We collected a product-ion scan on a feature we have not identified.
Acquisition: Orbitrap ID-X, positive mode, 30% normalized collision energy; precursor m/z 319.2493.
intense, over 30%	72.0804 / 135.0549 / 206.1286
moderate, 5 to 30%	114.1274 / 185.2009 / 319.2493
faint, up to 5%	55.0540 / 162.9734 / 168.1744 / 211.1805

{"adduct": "[M+H]+", "neutral_mass": "318.2420", "fragments": "206.1286 C11H16N3O+; 185.2009 C11H25N2+; 135.0549 C7H7N2O+; 114.1274 C7H16N+; 72.0804 C4H10N+", "formula": "C18H30N4O", "groups": "tertiary amine, urea, pyridine, piperidine", "smiles": "N(Cc1cccnc1)C(=O)NCC(C)(C)N1CC(C)CC(C)C1"}
